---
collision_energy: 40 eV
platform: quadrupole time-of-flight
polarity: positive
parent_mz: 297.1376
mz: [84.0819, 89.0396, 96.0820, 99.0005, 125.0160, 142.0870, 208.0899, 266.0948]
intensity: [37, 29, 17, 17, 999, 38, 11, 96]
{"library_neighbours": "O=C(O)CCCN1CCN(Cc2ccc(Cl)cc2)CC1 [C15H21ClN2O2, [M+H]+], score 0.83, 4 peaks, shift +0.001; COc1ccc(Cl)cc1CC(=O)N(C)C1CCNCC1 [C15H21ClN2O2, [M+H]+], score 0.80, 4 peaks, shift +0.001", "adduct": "[M+H]+", "candidate_formulas": "C12H24O6S (+3.3 ppm), C21H16N2 (-3.5 ppm), C15H21ClN2O2 (+3.9 ppm), C8H15F3N8O (-6.0 ppm), C9H16N10S (+7.8 ppm); 28 CHNOPSFCl formulas within 10 ppm", "formula": "C15H21ClN2O2", "fragments": "266.0948 C14H17ClNO2+; 142.0870 C7H12NO2+; 125.0160 C7H6Cl+", "smiles": "CNCC1CCCN1C(=O)COCc1ccccc1Cl"}
